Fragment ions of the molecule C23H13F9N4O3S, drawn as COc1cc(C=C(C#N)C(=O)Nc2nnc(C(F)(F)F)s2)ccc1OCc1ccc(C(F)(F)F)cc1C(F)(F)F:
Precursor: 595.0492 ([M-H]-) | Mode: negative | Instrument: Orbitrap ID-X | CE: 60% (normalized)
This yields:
57.9752 (45); 65.9981 (67); 130.0294 (24); 138.9706 (100); 144.0452 (52) C9H6NO-; 154.0090 (8); 158.0245 (23); 166.9768 (91); 167.9846 (7) C3HF3N3S-; 172.0402 (58) C10H6NO2-; 184.0274 (14); 199.0148 (8); 225.0179 (13); 226.0256 (25); 239.0210 (8); 243.9952 (8); 259.0180 (13); 292.0189 (9); 325.0006 (9); 352.9958 (9)
